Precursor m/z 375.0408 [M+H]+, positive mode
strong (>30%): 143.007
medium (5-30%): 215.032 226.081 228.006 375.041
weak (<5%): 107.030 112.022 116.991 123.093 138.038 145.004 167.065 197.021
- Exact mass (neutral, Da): 374.0326
- Formula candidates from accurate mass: C15H16ClFN2O2S2 (+2.5 ppm), C21H11FN2S2 (-3.3 ppm), C10H16ClF5N2OS2 (+6.0 ppm), C8H13ClF2N8OS2 (+6.7 ppm), C14H5F3N8S (+6.8 ppm); 195 CHNOPSFCl formulas within 10 ppm
- Which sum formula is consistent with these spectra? C15H16ClFN2O2S2
- Present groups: sulfonamide, benzene ring, piperidine, thiazole, aryl fluoride, aryl chloride
- Translate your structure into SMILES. C1CCN(S(=O)(=O)Cc2ccc(Cl)c(F)c2)C(c2nccs2)C1
- MS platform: Bruker timsTOF Pro 2
- Energy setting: 20/40/60 eV combined
- Collision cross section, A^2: 176.6
